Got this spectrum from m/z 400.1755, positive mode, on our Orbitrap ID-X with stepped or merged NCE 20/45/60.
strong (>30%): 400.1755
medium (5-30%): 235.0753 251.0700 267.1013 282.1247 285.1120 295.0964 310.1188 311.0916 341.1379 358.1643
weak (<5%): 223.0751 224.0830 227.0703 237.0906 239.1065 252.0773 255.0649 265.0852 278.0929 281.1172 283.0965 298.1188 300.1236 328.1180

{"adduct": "[M+H]+", "formula": "C22H25NO6", "np_class": "Alkaloids; Tyrosine alkaloids", "smiles": "COc1cc2c(c(OC)c1OC)-c1ccc(OC)c(=O)cc1C(NC(C)=O)CC2", "name": "colchicine"}
